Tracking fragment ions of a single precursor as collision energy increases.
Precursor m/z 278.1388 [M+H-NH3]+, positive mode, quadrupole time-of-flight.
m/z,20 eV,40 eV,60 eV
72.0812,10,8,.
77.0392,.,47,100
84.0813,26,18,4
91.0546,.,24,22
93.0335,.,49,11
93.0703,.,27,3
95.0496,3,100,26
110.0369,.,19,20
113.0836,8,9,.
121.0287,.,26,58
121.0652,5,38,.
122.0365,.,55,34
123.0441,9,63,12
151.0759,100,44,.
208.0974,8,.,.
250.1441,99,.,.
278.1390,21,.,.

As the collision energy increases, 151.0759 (C9H11O2+) gives way to 77.0392 (C6H5+) as the dominant ion.
{"fragments": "250.1441 C14H20NO3+; 151.0759 C9H11O2+; 123.0441 C7H7O2+; 122.0365 C7H6O2+; 121.0652 C8H9O+; 121.0287 C7H5O2+; 110.0369 C6H6O2+; 95.0496 C6H7O+", "formula": "C15H22N2O4", "smiles": "CCOc1ccccc1OCC(=O)NCC(C)(C)C(N)=O", "name": "3-[2-(2-ethoxyphenoxy)acetamido]-2,2-dimethylpropanamide"}
